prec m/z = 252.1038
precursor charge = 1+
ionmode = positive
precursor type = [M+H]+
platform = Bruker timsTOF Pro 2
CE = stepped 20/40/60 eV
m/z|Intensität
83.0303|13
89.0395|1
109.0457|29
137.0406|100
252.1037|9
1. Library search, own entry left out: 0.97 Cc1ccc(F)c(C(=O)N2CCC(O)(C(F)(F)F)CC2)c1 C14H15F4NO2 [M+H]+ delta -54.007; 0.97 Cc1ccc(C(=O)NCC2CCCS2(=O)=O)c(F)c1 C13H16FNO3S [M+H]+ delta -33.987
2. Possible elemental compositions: C13H14FNO3 (+3.0 ppm), C8H15ClFN5O (+6.4 ppm), C7H15FN5O2P (+7.1 ppm), C16H13NO2 (+7.5 ppm), C8H14F5NO2 (+8.2 ppm); 15 CHNOPSFCl formulas within 10 ppm
3. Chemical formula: C13H14FNO3
4. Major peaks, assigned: 137.0406 C8H6FO+; 109.0457 C7H6F+
5. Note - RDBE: 7
6. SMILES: Cc1ccc(C(=O)N2CCC(C(=O)O)C2)c(F)c1
